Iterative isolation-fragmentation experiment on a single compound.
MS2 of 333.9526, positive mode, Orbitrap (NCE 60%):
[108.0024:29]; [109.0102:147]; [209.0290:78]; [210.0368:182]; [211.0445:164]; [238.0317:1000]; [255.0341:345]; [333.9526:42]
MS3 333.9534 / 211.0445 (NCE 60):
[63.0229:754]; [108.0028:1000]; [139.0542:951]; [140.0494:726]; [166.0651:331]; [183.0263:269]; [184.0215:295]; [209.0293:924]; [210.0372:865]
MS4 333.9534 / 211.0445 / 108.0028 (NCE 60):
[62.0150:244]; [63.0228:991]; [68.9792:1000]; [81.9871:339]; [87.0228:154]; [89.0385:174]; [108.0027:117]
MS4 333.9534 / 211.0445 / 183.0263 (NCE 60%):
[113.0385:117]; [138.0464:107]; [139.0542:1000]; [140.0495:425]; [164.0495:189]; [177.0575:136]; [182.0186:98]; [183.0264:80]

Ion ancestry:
C14H9BrNO2S+, minus CBrO2 gives C13H9NS+, minus CH2N gives C12H7S+
Adduct	[M+H]+
Formula	C14H8BrNO2S
Class	Organoheterocyclic compounds / Benzothiazoles
Smiles	O=C(O)c1ccc2nc(-c3ccccc3Br)sc2c1
